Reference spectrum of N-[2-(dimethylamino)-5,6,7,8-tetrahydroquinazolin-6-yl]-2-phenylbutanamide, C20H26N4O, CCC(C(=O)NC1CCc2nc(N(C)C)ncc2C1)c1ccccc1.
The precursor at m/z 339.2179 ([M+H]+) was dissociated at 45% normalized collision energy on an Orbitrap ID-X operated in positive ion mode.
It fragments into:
strong (>30%): 176.1181
medium (5-30%): 91.0538 119.0851 193.1452 339.2179
weak (<5%): 161.0945
